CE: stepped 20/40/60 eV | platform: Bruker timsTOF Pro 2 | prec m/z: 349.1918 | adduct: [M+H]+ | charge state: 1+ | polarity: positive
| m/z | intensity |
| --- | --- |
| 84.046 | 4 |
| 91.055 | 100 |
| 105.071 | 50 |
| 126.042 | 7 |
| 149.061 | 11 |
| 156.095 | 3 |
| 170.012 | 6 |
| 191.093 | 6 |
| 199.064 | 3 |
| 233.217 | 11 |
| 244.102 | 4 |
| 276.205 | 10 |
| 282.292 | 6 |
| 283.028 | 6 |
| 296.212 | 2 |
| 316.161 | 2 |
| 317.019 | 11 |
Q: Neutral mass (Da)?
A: 348.1838
Q: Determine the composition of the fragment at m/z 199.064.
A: C12H9NO2+
Q: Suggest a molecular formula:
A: C22H24N2O2
Q: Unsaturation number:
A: 12
Q: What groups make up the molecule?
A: amide, benzene ring, pyrrolidine
Q: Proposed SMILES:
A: O=C(C1CCCN1C(=O)c1ccccc1)N1CC(Cc2ccccc2)C1
Q: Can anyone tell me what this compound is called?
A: 1-benzoyl-2-(3-benzylazetidine-1-carbonyl)pyrrolidine
